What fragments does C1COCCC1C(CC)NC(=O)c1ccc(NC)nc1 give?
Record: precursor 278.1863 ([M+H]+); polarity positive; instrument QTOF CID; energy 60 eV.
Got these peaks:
78.0341(24) C5H4N+, 80.0498(44) C5H6N+, 94.0529(18) C5H6N2+, 107.0608(100) C6H7N2+, 109.0762(18) C6H9N2+, 121.0401(62) C6H5N2O+, 135.0555(22) C7H7N2O+, 152.0827(24) C7H10N3O+
CCS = 176.9
